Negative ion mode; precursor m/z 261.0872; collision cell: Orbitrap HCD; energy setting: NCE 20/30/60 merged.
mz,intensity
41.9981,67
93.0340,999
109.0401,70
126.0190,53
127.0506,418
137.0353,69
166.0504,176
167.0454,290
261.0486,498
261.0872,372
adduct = [M-H]-
formula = C13H14N2O4
smiles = O=C1CCC(NC(=O)COc2ccccc2)C(=O)N1
